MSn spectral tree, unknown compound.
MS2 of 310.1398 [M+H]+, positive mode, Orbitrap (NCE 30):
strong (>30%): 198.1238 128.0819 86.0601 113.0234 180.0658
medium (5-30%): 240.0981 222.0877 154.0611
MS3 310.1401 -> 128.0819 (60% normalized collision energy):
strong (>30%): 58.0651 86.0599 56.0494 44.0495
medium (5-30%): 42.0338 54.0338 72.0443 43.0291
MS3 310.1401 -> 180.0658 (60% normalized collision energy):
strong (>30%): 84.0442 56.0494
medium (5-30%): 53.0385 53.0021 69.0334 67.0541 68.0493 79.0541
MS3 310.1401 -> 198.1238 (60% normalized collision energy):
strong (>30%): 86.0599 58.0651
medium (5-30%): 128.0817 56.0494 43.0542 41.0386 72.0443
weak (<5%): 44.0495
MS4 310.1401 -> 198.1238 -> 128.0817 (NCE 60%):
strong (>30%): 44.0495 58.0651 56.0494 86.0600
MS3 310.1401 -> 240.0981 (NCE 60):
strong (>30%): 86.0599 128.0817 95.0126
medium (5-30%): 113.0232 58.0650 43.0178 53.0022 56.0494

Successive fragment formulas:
C14H20N3O5+ -(C9H10O4)-> C5H10N3O+
C14H20N3O5+ -(C5H10N2O2)-> C9H10NO3+
C14H20N3O5+ -(C5H4O3)-> C9H16N3O2+ -(C4H6O)-> C5H10N3O+
C14H20N3O5+ -(C4H6O)-> C10H14N3O4+
{"formula": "C14H19N3O5", "smiles": "O=C(N1CCOC(c2noc(C(C)C)n2)C1)C1(C(=O)O)CC1"}
